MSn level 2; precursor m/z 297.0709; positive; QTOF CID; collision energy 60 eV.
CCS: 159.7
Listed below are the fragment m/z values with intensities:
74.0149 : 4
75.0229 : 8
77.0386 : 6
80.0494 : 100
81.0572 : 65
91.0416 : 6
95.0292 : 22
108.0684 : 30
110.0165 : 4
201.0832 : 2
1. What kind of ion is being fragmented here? [M+H]+
2. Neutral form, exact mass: 296.0631
3. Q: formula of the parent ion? C13H14FN2O3S+
4. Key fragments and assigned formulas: 108.0684 C6H8N2+; 95.0292 C6H4F+; 80.0494 C5H6N+; 77.0386 C6H5+; 75.0229 C6H3+
5. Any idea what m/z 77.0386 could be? C6H5+
6. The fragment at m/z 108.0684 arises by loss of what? C7H6FO3S
7. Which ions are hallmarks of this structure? 77.0386 = phenyl
8. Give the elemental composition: C13H13FN2O3S
9. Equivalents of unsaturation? 8
10. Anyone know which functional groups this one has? methoxy; sulfonamide; benzene ring; pyridine; aryl fluoride
11. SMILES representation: S(=O)(=O)(Nc1cccc(C)n1)c1cc(F)ccc1OC
